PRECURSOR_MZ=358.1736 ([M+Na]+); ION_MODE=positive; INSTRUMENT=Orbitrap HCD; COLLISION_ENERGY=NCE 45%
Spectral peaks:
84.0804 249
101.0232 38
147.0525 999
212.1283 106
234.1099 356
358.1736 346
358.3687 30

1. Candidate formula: C17H25N3O4
2. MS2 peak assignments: 234.1099 C11H17NNaO3+, 147.0525 C6H8N2NaO+, 84.0804 C5H10N+
3. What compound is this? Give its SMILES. CCOC(=O)CCC(=O)N1CCCC(Oc2nc(C)cc(C)n2)C1
